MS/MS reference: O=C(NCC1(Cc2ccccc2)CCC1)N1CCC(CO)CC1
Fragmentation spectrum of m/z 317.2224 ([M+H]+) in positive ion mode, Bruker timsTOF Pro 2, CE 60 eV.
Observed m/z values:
LARGE (>30%): [91.0545 [C7H7+]]
MEDIUM (5-30%): [98.0969 [C6H12N+]; 116.1075 [C6H14NO+]; 115.0546 [C9H7+]; 117.0704 [C9H9+]; 81.0705 [C6H9+]; 79.0545 [C6H7+]]
SMALL (<5%): [77.0391 [C6H5+]]
